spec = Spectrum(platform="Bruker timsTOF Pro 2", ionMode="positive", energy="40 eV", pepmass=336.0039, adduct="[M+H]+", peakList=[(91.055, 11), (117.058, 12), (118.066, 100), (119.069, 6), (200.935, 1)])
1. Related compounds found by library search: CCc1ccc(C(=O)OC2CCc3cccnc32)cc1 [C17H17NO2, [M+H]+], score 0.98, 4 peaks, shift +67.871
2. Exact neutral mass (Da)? 334.9957
3. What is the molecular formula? C15H11BrFNO2
4. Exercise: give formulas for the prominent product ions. 118.066 C8H8N+
5. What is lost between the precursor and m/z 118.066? C7H4BrFO2
6. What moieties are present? ester, benzene ring, pyridine, aryl fluoride, aryl bromide
7. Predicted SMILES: O=C(OC1CCc2cccnc21)c1ccc(F)cc1Br
8. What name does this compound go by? 5H,6H,7H-cyclopenta[b]pyridin-7-yl 2-bromo-4-fluorobenzoate
